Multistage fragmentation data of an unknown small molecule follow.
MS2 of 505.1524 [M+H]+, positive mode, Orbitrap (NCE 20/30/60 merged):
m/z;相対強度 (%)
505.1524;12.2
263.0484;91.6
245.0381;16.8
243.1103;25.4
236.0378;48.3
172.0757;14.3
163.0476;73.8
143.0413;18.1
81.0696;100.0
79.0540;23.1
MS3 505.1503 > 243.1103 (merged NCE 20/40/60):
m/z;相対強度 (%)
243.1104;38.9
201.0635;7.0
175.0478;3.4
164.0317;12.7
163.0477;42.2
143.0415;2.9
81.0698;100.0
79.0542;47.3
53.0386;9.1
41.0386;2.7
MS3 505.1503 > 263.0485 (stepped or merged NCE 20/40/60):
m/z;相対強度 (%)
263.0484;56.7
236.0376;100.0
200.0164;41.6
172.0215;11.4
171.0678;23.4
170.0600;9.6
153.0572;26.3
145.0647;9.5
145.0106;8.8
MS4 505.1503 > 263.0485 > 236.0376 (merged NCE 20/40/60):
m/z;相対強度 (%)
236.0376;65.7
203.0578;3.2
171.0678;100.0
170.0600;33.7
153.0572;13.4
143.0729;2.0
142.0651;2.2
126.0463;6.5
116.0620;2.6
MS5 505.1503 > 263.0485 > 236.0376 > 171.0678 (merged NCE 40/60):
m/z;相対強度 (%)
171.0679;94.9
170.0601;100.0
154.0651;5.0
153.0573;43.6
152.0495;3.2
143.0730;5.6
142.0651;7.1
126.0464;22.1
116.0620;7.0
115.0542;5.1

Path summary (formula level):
C24H24F3N4O3S+ -(C12H10N2O3S)-> C12H14F3N2+
C24H24F3N4O3S+ -(C12H13F3N2)-> C12H11N2O3S+ -(CHN)-> C11H10NO3S+
{"formula": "C24H23F3N4O3S", "name": "CCR6 inhibitor 1", "smiles": "NC(=O)c1cc(-c2ccc(S(=O)(=O)C3CCC(Nc4ccc(C(F)(F)F)cn4)CC3)cc2)ccn1"}
